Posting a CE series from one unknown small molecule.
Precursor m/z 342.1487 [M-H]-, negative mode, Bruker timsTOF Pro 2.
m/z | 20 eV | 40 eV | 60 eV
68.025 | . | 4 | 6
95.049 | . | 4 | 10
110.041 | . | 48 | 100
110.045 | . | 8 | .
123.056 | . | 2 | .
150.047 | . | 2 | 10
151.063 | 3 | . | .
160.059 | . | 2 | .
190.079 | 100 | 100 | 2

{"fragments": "190.079 C10H9FN3-", "formula": "C16H18FN7O", "smiles": "N(CCCn1ccnn1)C(=O)Nc1cc(C)n(-c2cccc(F)c2)n1"}
